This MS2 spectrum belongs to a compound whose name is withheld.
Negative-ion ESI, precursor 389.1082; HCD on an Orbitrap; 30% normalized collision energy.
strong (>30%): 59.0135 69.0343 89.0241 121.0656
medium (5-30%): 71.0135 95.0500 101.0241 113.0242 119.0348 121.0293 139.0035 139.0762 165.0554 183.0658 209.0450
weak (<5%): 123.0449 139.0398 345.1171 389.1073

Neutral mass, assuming [M-H]-: 389.1082 + 1.0073 = 390.1155 Da.
The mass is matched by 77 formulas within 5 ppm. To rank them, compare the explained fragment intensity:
C16H21F2N2O5P -0.4 ppm, 100%
C15H17F3N4O5 +1.0 ppm, 100%
C13H14N10O5 +1.6 ppm, 100%
C17H23FO7S +1.6 ppm, 100%
C16H22O11 -1.9 ppm, 99%
Fragment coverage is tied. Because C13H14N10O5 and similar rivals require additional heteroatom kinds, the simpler C16H22O11 is chosen (-1.9 ppm; RDBE 6).
Which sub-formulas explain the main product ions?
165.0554 C9H9O3-, loss of C7H12O8
121.0656 C8H9O-, loss of C8H12O10
101.0241 C4H5O3-, loss of C12H16O8
89.0241 C3H5O3-, loss of C13H16O8
71.0135 C3H3O2-, loss of C13H18O9
69.0343 C4H5O-, loss of C12H16O10
59.0135 C2H3O2-, loss of C14H18O9; acetate or sugar cross-ring ion
Explained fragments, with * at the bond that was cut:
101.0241 *C(O)C(O)C(*)CO
59.0135 *CC(=O)O
Likely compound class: Prenol lipids / Terpene glycosides
On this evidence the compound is Secologanoside (C16H22O11), SMILES C=CC1C(OC2OC(CO)C(O)C(O)C2O)OC=C(C(=O)O)C1CC(=O)O.
Similar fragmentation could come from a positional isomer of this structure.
